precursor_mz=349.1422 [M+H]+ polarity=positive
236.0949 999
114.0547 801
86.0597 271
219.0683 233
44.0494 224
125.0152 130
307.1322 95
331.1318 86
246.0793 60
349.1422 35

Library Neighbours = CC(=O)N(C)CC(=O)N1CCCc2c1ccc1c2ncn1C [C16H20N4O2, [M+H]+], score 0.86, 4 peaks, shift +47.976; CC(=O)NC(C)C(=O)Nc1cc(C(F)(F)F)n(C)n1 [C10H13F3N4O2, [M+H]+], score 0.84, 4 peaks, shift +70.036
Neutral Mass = 348.1353
Candidate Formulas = C13H26ClFO7 (-0.5 ppm), C17H21ClN4O2 (-1.1 ppm), C13H22FN4O4P (-3.9 ppm), C14H21FN2O7 (+4.7 ppm); 42 CHNOPSFCl formulas within 5 ppm
Formula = C17H21ClN4O2
Precursor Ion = C17H22ClN4O2+
Rdbe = 9
Groups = amide; benzene ring; imidazole; aryl chloride
Smiles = CC(=O)N(C)CC(=O)NCCc1cn(Cc2ccc(Cl)cc2)cn1
Instrument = Orbitrap ID-X
Collision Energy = 30% (normalized)
